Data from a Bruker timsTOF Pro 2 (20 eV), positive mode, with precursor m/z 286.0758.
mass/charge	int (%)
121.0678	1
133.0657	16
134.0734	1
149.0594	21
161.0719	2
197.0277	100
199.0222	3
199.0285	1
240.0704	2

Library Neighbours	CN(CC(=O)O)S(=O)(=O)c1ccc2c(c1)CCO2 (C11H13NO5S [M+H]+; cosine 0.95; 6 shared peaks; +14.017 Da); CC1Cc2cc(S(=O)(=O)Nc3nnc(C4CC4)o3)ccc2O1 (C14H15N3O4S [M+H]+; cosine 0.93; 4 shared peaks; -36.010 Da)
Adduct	[M+H]+
Candidate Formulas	C9H16FNO6S (+1.0 ppm), C7H14Cl2FN7 (+4.7 ppm), C12H15NO5S (+5.0 ppm), C10H9F6N3 (-5.4 ppm); 34 CHNOPSFCl formulas within 10 ppm
Formula	C12H15NO5S
Smiles	CC1Cc2cc(S(=O)(=O)N(C)CC(=O)O)ccc2O1
